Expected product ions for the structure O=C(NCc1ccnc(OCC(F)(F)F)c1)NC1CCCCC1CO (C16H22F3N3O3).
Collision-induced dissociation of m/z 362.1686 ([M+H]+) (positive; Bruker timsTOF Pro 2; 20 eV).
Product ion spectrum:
high, > 30 % | 362.169,130.123,207.075,250.081
mid, 5–30 % | 344.160,95.086,233.054,112.112
CCS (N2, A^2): 179.7
